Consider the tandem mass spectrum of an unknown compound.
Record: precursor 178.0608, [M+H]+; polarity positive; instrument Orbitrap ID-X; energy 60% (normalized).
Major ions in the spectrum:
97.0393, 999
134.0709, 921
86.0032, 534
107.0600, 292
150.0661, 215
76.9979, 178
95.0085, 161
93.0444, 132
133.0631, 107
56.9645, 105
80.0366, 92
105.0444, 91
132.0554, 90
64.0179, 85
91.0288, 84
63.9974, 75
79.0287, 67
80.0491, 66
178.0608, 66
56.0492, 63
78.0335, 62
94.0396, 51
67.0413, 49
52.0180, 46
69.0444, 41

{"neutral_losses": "CO (carbon monoxide) to 150.0661; CO2 (carbon dioxide) to 134.0709; CH2O2 (formic acid (or H2O + CO)) to 132.0554", "formula": "C8H7N3O2", "smiles": "c1ccnc2nc(C)c(C(=O)O)n12", "name": "2-methylimidazo[1,2-a]pyrimidine-3-carboxylic acid"}
